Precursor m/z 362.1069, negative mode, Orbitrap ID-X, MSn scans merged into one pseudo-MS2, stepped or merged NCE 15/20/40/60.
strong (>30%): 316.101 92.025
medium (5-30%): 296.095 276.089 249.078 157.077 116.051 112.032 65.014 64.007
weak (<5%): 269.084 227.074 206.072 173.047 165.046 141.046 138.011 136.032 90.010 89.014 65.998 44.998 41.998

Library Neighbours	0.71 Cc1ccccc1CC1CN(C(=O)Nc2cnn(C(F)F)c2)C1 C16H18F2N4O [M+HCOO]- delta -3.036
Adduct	[M+HCOO]-
Neutral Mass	317.1088
Formula	C15H13F2N5O
Rdbe	11
Groups	amide; benzene ring; pyrazole
Smiles	Cc1nn(-c2ccccc2)cc1C(=O)Nc1cnn(C(F)F)c1
Name	N-[1-(difluoromethyl)-1H-pyrazol-4-yl]-3-methyl-1-phenyl-1H-pyrazole-4-carboxamide
